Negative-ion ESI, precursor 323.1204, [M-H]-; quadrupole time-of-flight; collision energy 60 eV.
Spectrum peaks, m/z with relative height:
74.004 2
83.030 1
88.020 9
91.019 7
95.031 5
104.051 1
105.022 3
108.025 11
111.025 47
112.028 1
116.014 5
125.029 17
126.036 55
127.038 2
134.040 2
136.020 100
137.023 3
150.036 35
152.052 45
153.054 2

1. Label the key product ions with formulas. 152.052 C8H7FNO-; 150.036 C8H5FNO-; 136.020 C7H3FNO-; 126.036 C6H5FNO-; 125.029 C6H4FNO-; 111.025 C6H4FO-; 108.025 C6H3FN-; 88.020 C6H2N-
2. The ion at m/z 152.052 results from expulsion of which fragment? C11H9NO
3. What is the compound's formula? C19H17FN2O2
4. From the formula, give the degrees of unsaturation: 12
5. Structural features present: amide, benzene ring, indole, aryl fluoride
6. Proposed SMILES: Cc1cccc2[nH]cc(CC(=O)N3CCOc4ccc(F)cc43)c12
